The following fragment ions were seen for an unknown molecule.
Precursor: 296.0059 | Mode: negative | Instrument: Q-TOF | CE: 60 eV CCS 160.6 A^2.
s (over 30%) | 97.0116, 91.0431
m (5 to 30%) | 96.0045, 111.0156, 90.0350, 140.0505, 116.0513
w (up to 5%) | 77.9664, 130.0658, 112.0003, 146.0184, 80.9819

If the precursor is [M-H]-, then M = 296.0059 + 1.0073 = 297.0132 Da.
Entry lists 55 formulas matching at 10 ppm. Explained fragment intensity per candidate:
C12H11NO4S2 +0.8 ppm, 100%
C11H9FN3O2PS -1.8 ppm, 100%
C9H12FNO5S2 -3.1 ppm, 100%
C9H9F2NO6S +4.4 ppm, 100%
Spectrum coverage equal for C12H11NO4S2 and C9H12FNO5S2. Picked C12H11NO4S2, +0.8 ppm, RDBE 8.
Fragment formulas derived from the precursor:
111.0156 C5H5NS-, loss of C7H5O4S
97.0116 C5H5S-, loss of C7H5NO4S
96.0045 C5H4S-, loss of C7H6NO4S
91.0431 C6H5N-, loss of C6H5O4S2
90.0350 C6H4N-, loss of C6H6O4S2
Bond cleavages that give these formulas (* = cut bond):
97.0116 *c1ccc(C)s1
96.0045 *c1ccc(C)s1
91.0431 *Nc1ccccc1*
90.0350 *Nc1ccccc1*
It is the C12H11NO4S2 compound drawn as Cc1ccc(S(=O)(=O)Nc2ccccc2C(=O)O)s1.
